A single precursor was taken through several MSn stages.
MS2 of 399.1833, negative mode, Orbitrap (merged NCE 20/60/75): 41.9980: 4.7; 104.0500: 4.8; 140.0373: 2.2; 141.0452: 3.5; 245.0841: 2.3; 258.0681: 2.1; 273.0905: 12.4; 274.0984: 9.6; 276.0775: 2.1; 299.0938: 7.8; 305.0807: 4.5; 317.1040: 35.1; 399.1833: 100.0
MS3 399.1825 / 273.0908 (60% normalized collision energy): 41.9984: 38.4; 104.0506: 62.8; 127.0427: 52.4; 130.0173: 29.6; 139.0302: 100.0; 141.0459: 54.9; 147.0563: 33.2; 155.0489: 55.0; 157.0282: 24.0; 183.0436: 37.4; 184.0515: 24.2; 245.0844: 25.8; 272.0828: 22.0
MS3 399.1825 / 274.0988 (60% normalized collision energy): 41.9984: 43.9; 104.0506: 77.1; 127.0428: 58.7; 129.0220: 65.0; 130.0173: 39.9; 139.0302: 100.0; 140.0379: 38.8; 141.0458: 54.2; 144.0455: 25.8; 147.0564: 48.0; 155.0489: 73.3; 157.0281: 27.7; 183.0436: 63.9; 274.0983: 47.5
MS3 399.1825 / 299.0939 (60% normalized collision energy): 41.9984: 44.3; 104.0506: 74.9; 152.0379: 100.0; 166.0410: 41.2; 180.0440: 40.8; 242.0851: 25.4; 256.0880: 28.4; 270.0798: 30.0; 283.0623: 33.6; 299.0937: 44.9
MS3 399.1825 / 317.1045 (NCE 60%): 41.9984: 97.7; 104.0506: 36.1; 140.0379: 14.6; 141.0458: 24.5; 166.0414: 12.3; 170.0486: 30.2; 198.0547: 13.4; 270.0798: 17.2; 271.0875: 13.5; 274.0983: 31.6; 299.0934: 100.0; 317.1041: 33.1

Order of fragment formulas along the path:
C24H23N4O2-, minus C7H11NO gives C17H12N3O-
C24H23N4O2-, minus C6H12O gives C18H11N4O-
C24H23N4O2-, minus C6H10 gives C18H13N4O2-
- What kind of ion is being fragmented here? [M-H]-
- What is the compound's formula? C24H24N4O2
- Report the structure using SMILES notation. Cc1ccc(-n2[nH]c3c(cnc4ccc(C(=O)NC5CCCCC5)cc43)c2=O)cc1
